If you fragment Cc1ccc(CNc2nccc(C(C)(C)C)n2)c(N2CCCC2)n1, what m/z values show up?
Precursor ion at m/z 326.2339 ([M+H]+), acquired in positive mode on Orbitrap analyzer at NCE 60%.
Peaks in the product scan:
above 30% of base peak: 175.123 [C11H15N2+]; 106.065 [C7H8N+]; 124.076 | 5-30%: 79.054; 160.099 [C10H12N2+]; 173.107 [C11H13N2+]; 163.123 [C10H15N2+]; 145.076 [C9H9N2+]; 147.092 [C9H11N2+]; 158.096 [C11H12N+]; 146.096 [C10H12N+] | below 5%: 159.091 [C10H11N2+]; 95.049; 133.076 [C8H9N2+]; 161.107 [C10H13N2+]; 146.084 [C9H10N2+]; 121.076 [C7H9N2+]; 164.118 [C9H14N3+]; 108.081 [C7H10N+]
